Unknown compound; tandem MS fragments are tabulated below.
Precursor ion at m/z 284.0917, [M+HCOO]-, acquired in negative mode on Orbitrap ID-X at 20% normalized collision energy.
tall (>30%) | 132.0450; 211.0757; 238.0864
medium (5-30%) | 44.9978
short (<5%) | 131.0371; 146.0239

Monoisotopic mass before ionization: 239.0946. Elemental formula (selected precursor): C16H14NO4-. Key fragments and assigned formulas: 238.0864 C15H12NO2-, 211.0757 C14H11O2-, 132.0450 C8H6NO-, 131.0371 C8H5NO-. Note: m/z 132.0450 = C8H6NO-. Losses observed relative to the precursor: CH2O2 (formic acid from the adduct) to 238.0864. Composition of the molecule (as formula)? C15H13NO2. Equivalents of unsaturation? 10. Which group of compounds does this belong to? Stilbenes. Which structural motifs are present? phenol; nitrile; benzene ring. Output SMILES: N#CC(Cc1ccc(O)cc1)c1ccc(O)cc1.
